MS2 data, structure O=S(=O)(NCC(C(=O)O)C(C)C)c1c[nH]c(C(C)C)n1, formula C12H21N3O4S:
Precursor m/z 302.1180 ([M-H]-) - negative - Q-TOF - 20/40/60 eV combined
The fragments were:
M/Z|I|assignment
77.965|34|NO2S-
79.958|5|O3S-
94.054|2|C5H6N2-
107.976|20|
108.069|3|C6H8N2-
109.077|26|C6H9N2-
124.065|3|
188.050|100|C6H10N3O2S-
192.034|52|C6H10NO4S-
200.050|3|C7H10N3O2S-
302.119|13|C12H20N3O4S-
CCS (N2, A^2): 165.3
